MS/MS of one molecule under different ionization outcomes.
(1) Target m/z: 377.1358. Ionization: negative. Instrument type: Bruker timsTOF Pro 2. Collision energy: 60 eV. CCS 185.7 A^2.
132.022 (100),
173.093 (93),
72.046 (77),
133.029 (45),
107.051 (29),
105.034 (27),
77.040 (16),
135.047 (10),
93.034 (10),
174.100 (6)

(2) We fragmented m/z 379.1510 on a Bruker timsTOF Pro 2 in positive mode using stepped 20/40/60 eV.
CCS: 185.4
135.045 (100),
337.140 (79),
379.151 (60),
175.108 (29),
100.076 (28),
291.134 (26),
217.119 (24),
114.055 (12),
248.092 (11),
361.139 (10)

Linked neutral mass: 378.1431 from 377.1358 as [M-H]-; 378.1437 from 379.1510 as [M+H]+
Empirical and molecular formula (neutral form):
C18H22N2O7
Top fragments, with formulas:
from the [M-H]- precursor, 173.093 C7H13N2O3-; 133.029 C8H5O2-; 132.022 C8H4O2-; 107.051 C7H7O-; 72.046 C3H6NO-
Best-matching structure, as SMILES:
CC(=O)N(CC(=O)O)CC1CN(C(=O)Cc2ccc3c(c2)OCO3)CCO1
